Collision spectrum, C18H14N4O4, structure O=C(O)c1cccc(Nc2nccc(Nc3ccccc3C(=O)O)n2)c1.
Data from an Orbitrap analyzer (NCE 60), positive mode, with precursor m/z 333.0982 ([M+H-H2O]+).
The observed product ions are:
65.0385 [11] / 121.0285 [19] (C7H5O2+) / 128.0497 [5] / 139.0396 [4] / 145.0396 [6] / 149.0350 [9] /
163.0502 [7] / 172.0395 [65] / 259.0979 [12] (C16H11N4+) / 287.0930 [100] (C17H11N4O+) / 315.0876 [10] (C18H11N4O2+) / 333.0973 [5] (C18H13N4O3+)
